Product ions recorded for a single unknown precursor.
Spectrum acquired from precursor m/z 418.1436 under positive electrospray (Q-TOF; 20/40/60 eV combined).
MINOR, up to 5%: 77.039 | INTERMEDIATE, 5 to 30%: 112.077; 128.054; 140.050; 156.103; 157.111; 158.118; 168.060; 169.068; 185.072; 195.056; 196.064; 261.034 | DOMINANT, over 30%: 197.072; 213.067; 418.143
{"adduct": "[M+H]+", "formula": "C20H23N3O5S", "groups": "methoxy; sulfonamide; benzene ring; pyridine", "smiles": "COCCN(C1CCOC1C)S(=O)(=O)c1cnc2onc(-c3ccccc3)c2c1"}
